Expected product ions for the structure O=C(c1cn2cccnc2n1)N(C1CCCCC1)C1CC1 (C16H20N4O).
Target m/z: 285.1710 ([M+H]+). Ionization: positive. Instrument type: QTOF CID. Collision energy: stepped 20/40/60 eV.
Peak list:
285.1722 8 C16H21N4O+
203.0938 72 C10H11N4O+
185.0834 5 C10H9N4+
164.0465 3
146.0359 100 C7H4N3O+
118.0407 14 C6H4N3+
91.0297 5
